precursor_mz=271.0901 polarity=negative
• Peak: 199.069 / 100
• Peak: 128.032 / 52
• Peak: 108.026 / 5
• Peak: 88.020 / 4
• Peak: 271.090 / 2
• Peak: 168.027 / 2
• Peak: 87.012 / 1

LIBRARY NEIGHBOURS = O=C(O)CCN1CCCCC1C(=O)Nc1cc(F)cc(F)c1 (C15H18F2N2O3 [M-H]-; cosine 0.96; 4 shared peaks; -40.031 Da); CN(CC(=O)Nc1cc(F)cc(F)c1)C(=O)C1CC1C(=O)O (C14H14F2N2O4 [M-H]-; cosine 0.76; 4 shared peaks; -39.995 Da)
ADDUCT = [M-H]-
FORMULA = C12H14F2N2O3
NAME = 3-({[(3,5-difluorophenyl)carbamoyl]methyl}(methyl)amino)propanoic acid
SMILES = CN(CCC(=O)O)CC(=O)Nc1cc(F)cc(F)c1
INSTRUMENT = Bruker timsTOF Pro 2
COLLISION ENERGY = 20/40/60 eV combined
CCS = 158.3
